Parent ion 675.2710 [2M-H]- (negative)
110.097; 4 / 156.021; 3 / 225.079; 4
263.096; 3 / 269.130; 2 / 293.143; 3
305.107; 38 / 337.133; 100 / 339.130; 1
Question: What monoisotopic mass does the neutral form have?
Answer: 338.1397
Question: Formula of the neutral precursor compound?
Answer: C17H23ClN2O3
Question: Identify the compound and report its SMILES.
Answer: COc1ccc(Cl)c(N2CCN(CC3(CC(=O)O)CC3)CC2)c1
Question: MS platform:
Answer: Bruker timsTOF Pro 2
Question: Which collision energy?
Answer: 60 eV
Question: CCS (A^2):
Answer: 253.1
